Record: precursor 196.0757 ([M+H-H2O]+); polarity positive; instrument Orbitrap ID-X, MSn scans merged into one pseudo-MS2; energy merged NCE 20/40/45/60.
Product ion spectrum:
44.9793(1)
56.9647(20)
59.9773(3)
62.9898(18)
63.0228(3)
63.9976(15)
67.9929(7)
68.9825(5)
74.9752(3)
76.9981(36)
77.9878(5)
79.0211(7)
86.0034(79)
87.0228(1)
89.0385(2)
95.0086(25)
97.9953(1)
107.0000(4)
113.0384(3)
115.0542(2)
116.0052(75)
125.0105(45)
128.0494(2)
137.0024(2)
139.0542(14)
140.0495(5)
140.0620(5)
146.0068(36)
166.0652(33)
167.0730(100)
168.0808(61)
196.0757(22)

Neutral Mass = 213.0790
Formula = C13H11NO2
Fragments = 168.0808 C12H10N+, 167.0730 C12H9N+, 166.0652 C12H8N+, 140.0495 C10H6N+, 139.0542 C11H7+
Neutral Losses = CO (carbon monoxide) to 168.0808, CH2O (formaldehyde) to 166.0652
Smiles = O=C(O)c1nc2ccccc2cc1C1CC1
